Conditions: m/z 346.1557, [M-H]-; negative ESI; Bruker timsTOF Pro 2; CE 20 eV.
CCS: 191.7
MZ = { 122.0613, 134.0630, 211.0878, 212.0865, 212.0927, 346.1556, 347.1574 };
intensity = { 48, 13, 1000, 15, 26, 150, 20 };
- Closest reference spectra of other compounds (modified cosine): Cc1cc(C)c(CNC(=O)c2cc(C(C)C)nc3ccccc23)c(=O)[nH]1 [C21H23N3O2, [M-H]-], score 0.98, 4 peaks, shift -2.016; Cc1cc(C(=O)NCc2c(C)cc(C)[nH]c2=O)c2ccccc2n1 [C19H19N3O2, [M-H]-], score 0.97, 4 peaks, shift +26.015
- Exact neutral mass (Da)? 347.1634
- MolecularFormula: C21H21N3O2
- Major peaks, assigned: 211.0878 C13H11N2O-; 122.0613 C7H8NO-
- Compound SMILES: Cc1cc(C)c(CNC(=O)c2cc(C3CC3)nc3ccccc23)c(=O)[nH]1
